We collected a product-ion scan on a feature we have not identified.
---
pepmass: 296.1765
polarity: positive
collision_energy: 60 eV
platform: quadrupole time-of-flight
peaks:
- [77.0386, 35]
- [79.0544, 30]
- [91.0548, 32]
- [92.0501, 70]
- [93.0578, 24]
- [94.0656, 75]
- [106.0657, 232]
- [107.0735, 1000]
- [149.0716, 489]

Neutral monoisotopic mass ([M+H]+): 296.1765 - 1.0073 = 295.1692 Da
14 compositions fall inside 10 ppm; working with C18H21N3O (+2.6 ppm; RDBE 10).
Interpreting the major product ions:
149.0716 C8H9N2O+, loss of C10H13N
107.0735 C7H9N+, loss of C11H13N2O
106.0657 C7H8N+, loss of C11H14N2O
94.0656 C6H8N+, loss of C12H14N2O
92.0501 C6H6N+, loss of C12H16N2O
91.0548 C7H7+, loss of C11H15N3O; benzyl/tropylium
79.0544 C6H7+, loss of C12H15N3O
77.0386 C6H5+, loss of C12H17N3O; phenyl
Assigned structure Cc1ccc(CNC(=O)NC2(C)Cc3ccccc3C2)cn1; molecular formula C18H21N3O.
